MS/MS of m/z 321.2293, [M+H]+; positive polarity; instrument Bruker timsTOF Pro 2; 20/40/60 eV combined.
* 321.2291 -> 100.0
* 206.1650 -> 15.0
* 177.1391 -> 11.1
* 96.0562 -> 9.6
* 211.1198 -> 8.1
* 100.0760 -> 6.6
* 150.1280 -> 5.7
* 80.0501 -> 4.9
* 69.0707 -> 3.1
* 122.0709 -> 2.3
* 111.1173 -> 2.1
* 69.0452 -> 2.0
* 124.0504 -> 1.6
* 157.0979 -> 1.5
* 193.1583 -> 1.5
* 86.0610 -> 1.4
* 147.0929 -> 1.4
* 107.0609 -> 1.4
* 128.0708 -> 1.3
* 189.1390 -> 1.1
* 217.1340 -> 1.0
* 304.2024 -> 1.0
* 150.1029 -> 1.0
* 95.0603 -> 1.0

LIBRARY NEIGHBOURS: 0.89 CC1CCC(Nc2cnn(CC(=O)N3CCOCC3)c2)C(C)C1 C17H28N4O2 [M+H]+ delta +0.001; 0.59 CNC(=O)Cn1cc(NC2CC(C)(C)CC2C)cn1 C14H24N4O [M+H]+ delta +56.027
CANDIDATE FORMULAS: C14H29FN4O3 (-1.1 ppm), C17H28N4O2 (+2.5 ppm), C16H33ClN2O2 (-3.2 ppm), C17H36OS2 (+4.0 ppm), C14H32N4O2S (-8.0 ppm); 11 CHNOPSFCl formulas within 10 ppm
FORMULA: C17H28N4O2
FRAGMENTS: 206.1650 C12H20N3+, 177.1391 C11H17N2+, 96.0562 C4H6N3+
SMILES: CC1CCCC(Nc2cnn(CC(=O)N3CCOCC3)c2)C1C
